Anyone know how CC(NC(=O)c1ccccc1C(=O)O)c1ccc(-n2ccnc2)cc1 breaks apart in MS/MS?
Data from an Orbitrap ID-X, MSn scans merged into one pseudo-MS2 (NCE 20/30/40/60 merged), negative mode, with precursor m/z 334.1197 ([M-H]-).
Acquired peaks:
40.0191 21
41.9983 37
50.0035 31
67.0301 54
92.0506 76
143.0614 327
146.0611 35
197.0594 54
212.0828 79
275.1061 76
290.1292 999
334.1191 93
